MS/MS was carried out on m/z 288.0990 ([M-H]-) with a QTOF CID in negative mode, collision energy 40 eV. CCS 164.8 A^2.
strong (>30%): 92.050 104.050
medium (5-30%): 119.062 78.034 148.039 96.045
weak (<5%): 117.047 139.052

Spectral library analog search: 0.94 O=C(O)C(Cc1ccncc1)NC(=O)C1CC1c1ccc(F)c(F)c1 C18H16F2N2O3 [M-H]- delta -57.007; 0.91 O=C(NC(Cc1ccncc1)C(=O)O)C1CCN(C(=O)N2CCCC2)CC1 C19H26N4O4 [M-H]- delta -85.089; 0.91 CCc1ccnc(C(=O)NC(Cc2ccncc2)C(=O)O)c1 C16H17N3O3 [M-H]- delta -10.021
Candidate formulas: C14H15N3O4 (+0.1 ppm), C17H14F3N (-5.4 ppm), C13H20ClNO4 (-6.3 ppm), C12H20FN3S2 (-6.9 ppm), C14H15F4NO (-9.3 ppm); 31 CHNOPSFCl formulas within 10 ppm
MolecularFormula: C14H15N3O4
Key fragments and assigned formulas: 148.039 C8H6NO2-, 119.062 C7H7N2-, 104.050 C7H6N-, 92.050 C6H6N-, 78.034 C5H4N-
What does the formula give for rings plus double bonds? 9
Structural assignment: Cc1noc(C)c1C(=O)NC(Cc1ccncc1)C(=O)O
